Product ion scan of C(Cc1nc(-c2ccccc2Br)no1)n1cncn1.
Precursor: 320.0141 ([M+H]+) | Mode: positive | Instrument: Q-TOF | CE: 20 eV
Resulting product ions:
big peaks (>30%) | 124.051 222.951 [C8H4BrN2O+] 250.982 [C10H8BrN2O+] 320.015 [C12H11BrN5O+]
mid-size peaks (5-30%) | 208.971 [C8H6BrN2+]
Collision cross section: 162.7
